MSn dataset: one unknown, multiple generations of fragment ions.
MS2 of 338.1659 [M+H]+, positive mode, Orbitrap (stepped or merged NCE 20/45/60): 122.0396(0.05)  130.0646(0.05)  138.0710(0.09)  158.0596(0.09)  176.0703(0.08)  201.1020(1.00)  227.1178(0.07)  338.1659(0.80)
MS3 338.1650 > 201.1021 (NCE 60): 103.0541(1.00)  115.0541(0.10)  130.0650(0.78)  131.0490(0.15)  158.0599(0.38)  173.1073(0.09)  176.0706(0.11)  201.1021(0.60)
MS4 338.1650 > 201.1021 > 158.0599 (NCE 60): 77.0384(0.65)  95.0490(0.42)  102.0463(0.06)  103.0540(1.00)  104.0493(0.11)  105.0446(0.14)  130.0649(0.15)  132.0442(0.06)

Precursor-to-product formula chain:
C20H21FN3O+ -(C8H8FN)-> C12H13N2O+ -(C2H5N)-> C10H8NO+
1. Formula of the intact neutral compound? C20H20FN3O
2. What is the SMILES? Cc1cc(N2CCN(c3ccc(F)cc3)CC2)nc2cc(O)ccc12
